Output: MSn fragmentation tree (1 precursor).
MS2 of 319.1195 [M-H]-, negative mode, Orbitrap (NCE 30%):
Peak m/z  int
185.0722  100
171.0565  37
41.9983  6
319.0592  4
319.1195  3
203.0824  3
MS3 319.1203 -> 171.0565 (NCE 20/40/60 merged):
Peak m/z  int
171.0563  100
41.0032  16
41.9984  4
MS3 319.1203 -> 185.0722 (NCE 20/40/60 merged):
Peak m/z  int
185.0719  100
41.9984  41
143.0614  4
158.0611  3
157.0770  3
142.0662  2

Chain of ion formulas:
C18H15N4O2- -(C8H8N2O)-> C10H7N2O-
C18H15N4O2- -(C7H6N2O)-> C11H9N2O-
- Write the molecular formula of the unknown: C18H16N4O2
- Structure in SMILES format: Cc1cccnc1NC(=O)Cn1cnc(-c2ccccc2)cc1=O
